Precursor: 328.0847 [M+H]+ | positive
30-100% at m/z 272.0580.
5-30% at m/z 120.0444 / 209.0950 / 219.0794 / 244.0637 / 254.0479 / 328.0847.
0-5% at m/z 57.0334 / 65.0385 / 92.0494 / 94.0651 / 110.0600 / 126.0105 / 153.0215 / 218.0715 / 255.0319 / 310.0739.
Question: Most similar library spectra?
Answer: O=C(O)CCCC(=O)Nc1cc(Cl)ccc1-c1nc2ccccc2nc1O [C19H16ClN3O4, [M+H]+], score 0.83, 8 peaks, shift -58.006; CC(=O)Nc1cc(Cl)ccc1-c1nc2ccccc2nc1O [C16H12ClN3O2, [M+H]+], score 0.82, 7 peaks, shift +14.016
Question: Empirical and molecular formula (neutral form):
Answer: C17H14ClN3O2
Question: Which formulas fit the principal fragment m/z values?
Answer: 272.0580 C14H11ClN3O+, 254.0479 C14H9ClN3+, 244.0637 C13H11ClN3+
Question: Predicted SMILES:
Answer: CCC(=O)Nc1ccccc1-c1nc2cc(Cl)ccc2[nH]c1=O
Question: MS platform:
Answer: Orbitrap ID-X
Question: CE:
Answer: stepped or merged NCE 15/20/60
